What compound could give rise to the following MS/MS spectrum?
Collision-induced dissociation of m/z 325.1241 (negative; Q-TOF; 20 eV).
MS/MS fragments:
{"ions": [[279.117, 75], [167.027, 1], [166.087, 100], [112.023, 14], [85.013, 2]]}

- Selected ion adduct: [M+HCOO]-
- Monoisotopic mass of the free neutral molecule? 280.1245
- Predicted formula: C14H20N2O2S
- What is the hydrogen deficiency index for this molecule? 6
- Groups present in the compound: alcohol, urea, thiophene
- Proposed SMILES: Cc1ccc(NC(=O)NC2C3CCC(C3)C2CO)s1
